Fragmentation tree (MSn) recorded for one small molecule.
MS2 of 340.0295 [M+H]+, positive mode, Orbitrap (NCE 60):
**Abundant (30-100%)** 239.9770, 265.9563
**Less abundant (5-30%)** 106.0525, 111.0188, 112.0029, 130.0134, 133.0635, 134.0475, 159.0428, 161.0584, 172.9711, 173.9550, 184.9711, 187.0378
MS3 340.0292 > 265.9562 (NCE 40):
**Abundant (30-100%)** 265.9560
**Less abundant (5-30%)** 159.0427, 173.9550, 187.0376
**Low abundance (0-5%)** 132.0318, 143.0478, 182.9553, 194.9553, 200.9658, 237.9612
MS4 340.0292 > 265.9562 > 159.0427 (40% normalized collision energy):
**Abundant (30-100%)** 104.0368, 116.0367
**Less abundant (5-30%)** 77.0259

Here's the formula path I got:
C13H15BrN3O3+ -(C4H10O)-> C9H5BrN3O2+
{"formula": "C13H14BrN3O3", "smiles": "CCOc1nc(C(=O)N(CC)c2ccc(Br)cn2)co1"}
